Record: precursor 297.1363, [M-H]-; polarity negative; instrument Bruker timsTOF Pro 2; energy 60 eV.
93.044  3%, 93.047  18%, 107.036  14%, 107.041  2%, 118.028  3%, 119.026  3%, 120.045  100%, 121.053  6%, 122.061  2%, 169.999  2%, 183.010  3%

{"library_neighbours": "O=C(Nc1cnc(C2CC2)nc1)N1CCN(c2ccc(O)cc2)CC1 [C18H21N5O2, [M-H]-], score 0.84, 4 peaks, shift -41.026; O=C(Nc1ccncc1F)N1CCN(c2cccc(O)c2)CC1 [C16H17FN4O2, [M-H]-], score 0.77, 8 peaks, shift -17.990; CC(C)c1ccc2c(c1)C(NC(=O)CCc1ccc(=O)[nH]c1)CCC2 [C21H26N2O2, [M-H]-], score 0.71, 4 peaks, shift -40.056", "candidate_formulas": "C8H20ClFN8O (+1.1 ppm), C11H21F3N4S (-1.1 ppm), C16H18N4O2 (+2.0 ppm), C11H19ClN8 (+4.9 ppm), C10H20F2N4O4 (-5.7 ppm); 28 CHNOPSFCl formulas within 10 ppm", "formula": "C16H18N4O2", "groups": "phenol; aniline nitrogen; urea; benzene ring; pyridine; piperazine", "smiles": "O=C(Nc1ccncc1)N1CCN(c2ccc(O)cc2)CC1"}
